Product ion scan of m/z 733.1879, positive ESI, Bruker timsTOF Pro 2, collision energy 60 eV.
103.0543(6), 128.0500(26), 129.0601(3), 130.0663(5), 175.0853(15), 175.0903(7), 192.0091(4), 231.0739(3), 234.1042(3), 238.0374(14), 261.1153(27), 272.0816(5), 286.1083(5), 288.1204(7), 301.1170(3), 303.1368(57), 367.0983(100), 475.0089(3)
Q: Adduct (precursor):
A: [2M+H]+
Q: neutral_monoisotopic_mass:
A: 366.0899
Q: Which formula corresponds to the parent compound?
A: C17H14N6O2S
Q: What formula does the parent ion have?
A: C34H29N12O4S2+
Q: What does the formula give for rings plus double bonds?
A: 14
Q: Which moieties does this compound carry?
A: sulfonamide, benzene ring, pyridine, pyrazole, pyrimidine
Q: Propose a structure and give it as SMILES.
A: c1cc2c(S(=O)(=O)Nc3nccc(-c4cnn(C)c4)n3)cccc2cn1
